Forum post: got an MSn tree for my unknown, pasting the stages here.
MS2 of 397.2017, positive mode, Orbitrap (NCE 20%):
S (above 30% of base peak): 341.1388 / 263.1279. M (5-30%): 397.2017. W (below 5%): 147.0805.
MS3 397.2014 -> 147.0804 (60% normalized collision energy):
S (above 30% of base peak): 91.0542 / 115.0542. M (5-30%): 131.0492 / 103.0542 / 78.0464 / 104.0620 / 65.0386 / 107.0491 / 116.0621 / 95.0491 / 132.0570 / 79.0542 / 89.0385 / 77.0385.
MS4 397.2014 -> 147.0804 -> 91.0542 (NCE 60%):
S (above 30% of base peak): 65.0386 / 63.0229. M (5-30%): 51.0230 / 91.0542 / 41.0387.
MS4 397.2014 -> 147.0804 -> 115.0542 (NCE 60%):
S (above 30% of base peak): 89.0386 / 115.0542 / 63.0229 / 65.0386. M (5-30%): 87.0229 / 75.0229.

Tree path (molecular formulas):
C24H29O5+ -(C14H18O4)-> C10H11O+ -(C3H4O)-> C7H7+
C24H29O5+ -(C14H18O4)-> C10H11O+ -(CH4O)-> C9H7+
{"adduct": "[M+H]+", "formula": "C24H28O5", "class": "Chalcones and dihydrochalcones", "name": "(E)-3-(4-methoxyphenyl)-1-[2,4,6-trimethoxy-3-(3-methylbut-2-enyl)phenyl]prop-2-en-1-one", "smiles": "O(C)c1ccc(C=CC(=O)c2c(OC)cc(OC)c(CC=C(C)C)c2OC)cc1"}
